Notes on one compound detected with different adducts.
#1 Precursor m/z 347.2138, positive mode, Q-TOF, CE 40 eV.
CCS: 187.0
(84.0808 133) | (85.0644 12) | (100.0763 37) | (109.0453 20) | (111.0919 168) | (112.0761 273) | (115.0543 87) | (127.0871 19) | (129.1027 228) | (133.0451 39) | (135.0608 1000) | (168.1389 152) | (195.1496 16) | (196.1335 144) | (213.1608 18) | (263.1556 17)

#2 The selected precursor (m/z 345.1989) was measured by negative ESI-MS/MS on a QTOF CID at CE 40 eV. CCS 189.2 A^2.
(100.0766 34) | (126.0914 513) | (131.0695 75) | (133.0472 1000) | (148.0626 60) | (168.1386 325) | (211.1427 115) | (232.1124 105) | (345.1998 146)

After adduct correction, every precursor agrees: 346.2065 from 347.2138 as [M+H]+; 346.2062 from 345.1989 as [M-H]-.
Chemical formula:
C20H27FN2O2
Assign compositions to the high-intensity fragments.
from the [M+H]+ precursor, 168.1389 C10H18NO+, 135.0608 C9H8F+, 129.1027 C6H13N2O+, 112.0761 C6H10NO+, 111.0919 C6H11N2+
What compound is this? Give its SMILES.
c1ccc(F)c2c1C(NC(=O)C1CCCN(C(=O)C(C)(C)C)C1)CC2
